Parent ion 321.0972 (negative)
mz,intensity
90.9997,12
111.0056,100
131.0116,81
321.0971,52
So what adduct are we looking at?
[M-H]-
Formulas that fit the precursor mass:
C15H13F3N4O (+1.0 ppm), C16H18O7 (-2.4 ppm), C11H15N8O2P (-3.4 ppm), C11H22Cl2F2N2O2 (+5.7 ppm); 66 CHNOPSFCl formulas within 10 ppm
What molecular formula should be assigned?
C15H13F3N4O
Precursor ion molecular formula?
C15H12F3N4O-
Exercise: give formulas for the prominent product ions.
131.0116 C6H2F3-; 111.0056 C6HF2-
Report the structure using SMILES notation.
O=C(Nc1cncnc1N1CCCC1)c1cc(F)c(F)cc1F
MS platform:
Bruker timsTOF Pro 2
Energy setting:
stepped 20/40/60 eV
Collision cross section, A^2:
170.3
